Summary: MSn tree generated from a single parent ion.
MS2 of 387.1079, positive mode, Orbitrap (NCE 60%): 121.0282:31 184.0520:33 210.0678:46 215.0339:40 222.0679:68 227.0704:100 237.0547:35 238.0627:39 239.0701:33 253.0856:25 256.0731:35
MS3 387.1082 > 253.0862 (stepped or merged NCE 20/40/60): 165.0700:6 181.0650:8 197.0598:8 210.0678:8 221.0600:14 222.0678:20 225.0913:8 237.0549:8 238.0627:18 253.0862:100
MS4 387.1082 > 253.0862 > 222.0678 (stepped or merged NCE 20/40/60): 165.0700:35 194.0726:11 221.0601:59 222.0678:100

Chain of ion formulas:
C20H19O8+ -(C4H6O5)-> C16H13O3+ -(CH3O)-> C15H10O2+
{"adduct": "[M+H]+", "formula": "C20H18O8", "smiles": "O(C)c1cc(C2=CC(=O)OC2CC(=O)O)c(OC)c(O)c1-c1ccc(O)cc1"}
